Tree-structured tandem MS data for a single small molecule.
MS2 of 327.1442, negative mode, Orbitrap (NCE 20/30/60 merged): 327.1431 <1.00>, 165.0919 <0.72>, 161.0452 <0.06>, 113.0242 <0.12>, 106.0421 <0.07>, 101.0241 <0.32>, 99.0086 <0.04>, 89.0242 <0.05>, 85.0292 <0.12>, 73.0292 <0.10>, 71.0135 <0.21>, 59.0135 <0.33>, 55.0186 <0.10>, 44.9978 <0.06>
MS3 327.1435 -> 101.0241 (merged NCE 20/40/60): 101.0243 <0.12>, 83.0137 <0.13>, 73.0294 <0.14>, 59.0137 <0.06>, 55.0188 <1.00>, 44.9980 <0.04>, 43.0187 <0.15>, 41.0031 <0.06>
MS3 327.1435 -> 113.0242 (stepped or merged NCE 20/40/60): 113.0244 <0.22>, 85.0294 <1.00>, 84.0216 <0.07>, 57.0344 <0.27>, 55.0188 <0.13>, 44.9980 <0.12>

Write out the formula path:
C16H23O7- -(C12H18O4)-> C4H5O3-
C16H23O7- -(C11H18O4)-> C5H5O3-
What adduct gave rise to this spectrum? [M-H]-. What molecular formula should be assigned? C16H24O7. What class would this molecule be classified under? Organic oxygen compounds > Organooxygen compounds > Carbohydrates and carbohydrate conjugates. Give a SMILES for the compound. CC(O)CCc1ccc(OC2OC(CO)C(O)C(O)C2O)cc1. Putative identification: 4-(3-Hydroxybutyl)phenyl beta-D-glucopyranoside.
